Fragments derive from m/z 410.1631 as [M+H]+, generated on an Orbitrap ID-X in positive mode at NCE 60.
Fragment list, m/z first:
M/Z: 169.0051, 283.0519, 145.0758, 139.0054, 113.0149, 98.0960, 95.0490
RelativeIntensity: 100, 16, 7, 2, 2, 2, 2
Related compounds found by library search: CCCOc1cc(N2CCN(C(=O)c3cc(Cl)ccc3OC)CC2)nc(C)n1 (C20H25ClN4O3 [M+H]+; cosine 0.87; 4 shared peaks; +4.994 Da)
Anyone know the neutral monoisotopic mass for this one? 409.1557
Possible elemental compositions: C23H24ClN3O2 (+0.3 ppm), C13H22ClF2N9O2 (+1.3 ppm), C13H25ClFN9OS (-4.2 ppm), C21H20F5N3 (-4.7 ppm); 68 CHNOPSFCl formulas within 5 ppm
Give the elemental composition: C23H24ClN3O2
Exercise: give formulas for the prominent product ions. 169.0051 C8H6ClO2+; 145.0758 C9H9N2+
Molecular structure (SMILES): COc1ccc(Cl)cc1C(=O)N1CCC(Cn2ccnc2-c2ccccc2)CC1
